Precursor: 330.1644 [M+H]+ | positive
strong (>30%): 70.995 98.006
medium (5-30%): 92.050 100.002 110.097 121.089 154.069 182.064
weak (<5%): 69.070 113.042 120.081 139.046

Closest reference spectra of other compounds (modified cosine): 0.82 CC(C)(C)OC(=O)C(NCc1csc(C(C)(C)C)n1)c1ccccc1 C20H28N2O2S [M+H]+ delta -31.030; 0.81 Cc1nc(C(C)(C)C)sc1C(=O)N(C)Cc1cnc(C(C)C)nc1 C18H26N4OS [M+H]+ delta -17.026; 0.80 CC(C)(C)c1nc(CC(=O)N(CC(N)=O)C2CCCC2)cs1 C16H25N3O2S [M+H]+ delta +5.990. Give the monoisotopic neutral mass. 329.1562. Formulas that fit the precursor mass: C17H28ClNOS (-2.7 ppm), C18H23N3OS (+2.9 ppm), C8H21F2N9OS (+4.1 ppm); 40 CHNOPSFCl formulas within 10 ppm. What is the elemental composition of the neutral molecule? C18H23N3OS. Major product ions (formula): 182.064 C9H12NOS+, 154.069 C8H12NS+, 139.046 C7H9NS+, 98.006 C4H4NS+, 92.050 C6H6N+. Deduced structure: Cc1nc(C(C)(C)C)sc1C(=O)N(Cc1ccccn1)C1CC1. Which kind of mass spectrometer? Bruker timsTOF Pro 2. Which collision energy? 60 eV. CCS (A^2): 183.2.
